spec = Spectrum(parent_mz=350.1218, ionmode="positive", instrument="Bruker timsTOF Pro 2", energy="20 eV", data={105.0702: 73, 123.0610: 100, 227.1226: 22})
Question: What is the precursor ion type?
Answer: [M+H]+
Question: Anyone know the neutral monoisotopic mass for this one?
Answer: 349.1148
Question: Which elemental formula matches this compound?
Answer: C18H20FNO3S
Question: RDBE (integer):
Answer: 9
Question: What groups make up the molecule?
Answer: amide, sulfone, benzene ring, aryl fluoride
Question: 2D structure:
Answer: Cc1cccc(CS(=O)(=O)CC(=O)NCc2ccc(C)c(F)c2)c1
